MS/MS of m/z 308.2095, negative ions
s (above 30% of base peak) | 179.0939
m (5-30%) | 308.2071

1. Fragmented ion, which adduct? [M-H]-
2. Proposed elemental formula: C15H27N5O2
3. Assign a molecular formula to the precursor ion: C15H26N5O2-
4. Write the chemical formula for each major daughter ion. 179.0939 C8H11N4O-
5. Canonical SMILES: COC1CCN(C(=O)NCc2n[nH]c(C(C)(C)C)n2)CC1C
6. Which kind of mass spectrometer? Bruker timsTOF Pro 2
7. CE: 20 eV
8. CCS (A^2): 208.1
